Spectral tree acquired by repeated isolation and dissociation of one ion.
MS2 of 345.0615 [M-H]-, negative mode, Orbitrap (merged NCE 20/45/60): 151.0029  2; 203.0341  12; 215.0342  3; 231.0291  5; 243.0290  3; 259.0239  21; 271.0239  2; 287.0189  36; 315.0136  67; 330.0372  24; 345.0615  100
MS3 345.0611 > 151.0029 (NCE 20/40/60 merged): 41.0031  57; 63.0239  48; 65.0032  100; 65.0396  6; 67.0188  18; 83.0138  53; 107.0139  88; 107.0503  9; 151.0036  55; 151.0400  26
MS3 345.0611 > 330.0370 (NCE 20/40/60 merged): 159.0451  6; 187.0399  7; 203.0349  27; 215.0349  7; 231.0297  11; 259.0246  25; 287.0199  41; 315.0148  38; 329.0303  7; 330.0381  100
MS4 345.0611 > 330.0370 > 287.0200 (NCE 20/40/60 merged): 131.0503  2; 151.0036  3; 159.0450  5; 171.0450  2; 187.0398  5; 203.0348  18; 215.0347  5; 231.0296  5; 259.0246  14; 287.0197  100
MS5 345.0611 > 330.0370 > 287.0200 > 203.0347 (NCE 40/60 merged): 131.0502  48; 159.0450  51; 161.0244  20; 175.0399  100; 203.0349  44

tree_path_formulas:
C17H13O8- -(CH3)-> C16H10O8- -(C2H3O)-> C14H7O7-
1. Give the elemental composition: C17H14O8
2. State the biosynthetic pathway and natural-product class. Shikimates and Phenylpropanoids > Flavonoids > Flavonols
3. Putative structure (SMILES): c1c(O)cc2oc(-c3cc(OC)c(O)c(OC)c3)c(O)c(=O)c2c1O
4. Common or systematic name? Syringetin
